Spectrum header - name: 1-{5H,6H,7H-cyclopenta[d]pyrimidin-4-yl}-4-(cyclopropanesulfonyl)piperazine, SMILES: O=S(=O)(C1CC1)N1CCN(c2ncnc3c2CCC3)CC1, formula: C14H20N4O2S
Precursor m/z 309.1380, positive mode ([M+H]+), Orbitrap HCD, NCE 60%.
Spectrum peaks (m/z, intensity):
           peak_mz  RelativeIntensity                ion
========================================================
          135.0791                 66            C7H9N3+
          136.0869                158           C7H10N3+
          148.0869                788           C8H10N3+
          149.0947               1000           C8H11N3+
          161.0948                 61           C9H11N3+
          162.1026                544           C9H12N3+
          175.0980                 91           C9H11N4+
          176.1185                195          C10H14N3+
          177.1261                 67          C10H15N3+
          189.1136                 79          C10H13N4+
          203.1293                201          C11H15N4+
          309.1385                124       C14H21N4O2S+
